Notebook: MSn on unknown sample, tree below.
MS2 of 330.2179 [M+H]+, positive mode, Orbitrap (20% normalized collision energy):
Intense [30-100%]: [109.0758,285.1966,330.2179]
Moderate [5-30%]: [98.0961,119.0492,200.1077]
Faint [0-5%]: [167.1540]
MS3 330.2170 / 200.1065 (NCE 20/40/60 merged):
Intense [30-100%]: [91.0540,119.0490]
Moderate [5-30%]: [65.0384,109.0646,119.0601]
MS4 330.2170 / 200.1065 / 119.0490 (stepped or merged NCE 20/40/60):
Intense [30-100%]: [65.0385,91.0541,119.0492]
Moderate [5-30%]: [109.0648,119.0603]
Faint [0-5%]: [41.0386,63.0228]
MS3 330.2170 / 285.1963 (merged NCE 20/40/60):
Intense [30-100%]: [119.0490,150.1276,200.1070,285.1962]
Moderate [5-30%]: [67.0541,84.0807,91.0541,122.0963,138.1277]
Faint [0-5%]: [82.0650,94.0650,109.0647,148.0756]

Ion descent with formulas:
C19H28N3O2+, minus C6H14N2O gives C13H14NO+, minus C5H7N gives C8H7O+
C19H28N3O2+, minus CH3NO gives C18H25N2O+
Q: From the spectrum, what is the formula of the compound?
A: C19H27N3O2
Q: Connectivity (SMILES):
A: Cc1ccc(C(=O)N2CCC(C(N)=O)(N3CCCCC3)CC2)cc1
